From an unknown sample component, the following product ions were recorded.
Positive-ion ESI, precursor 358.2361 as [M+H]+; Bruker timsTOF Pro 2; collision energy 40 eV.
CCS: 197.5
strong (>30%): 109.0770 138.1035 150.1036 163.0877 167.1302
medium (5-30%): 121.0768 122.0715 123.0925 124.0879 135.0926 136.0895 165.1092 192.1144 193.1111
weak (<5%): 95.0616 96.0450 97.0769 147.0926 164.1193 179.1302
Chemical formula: C18H27N7O
Q: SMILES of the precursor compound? Cc1c(C2CNCC2C(=O)N2CCN(c3cnn(C)c3)CC2)cnn1C
